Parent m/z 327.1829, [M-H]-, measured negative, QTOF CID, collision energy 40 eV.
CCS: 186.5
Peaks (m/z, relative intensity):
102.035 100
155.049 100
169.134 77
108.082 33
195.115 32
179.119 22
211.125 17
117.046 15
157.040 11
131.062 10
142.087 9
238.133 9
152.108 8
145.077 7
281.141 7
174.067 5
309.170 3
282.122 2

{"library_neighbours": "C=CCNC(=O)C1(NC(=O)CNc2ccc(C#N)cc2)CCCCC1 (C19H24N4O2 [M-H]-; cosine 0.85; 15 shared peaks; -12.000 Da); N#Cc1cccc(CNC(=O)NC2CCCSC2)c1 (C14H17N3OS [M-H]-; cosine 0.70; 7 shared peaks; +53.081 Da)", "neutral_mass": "328.1899", "formula": "C18H24N4O2", "smiles": "CCNC(=O)C1(NC(=O)CNc2ccc(C#N)cc2)CCCCC1"}
